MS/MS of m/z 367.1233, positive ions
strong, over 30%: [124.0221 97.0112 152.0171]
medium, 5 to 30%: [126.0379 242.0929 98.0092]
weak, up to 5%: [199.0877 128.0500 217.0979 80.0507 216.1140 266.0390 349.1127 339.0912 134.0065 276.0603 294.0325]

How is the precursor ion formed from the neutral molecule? [M+H]+. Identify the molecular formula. C19H18N4O2S. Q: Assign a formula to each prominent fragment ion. 242.0929 C13H12N3O2+; 199.0877 C12H11N2O+; 152.0171 C7H6NOS+; 128.0500 C9H6N+; 126.0379 C6H8NS+; 124.0221 C6H6NS+. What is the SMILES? CCNC(=O)c1cc(NC(=O)c2scnc2C2CC2)nc2ccccc12. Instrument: Bruker timsTOF Pro 2. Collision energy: 40 eV. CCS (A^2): 191.4.
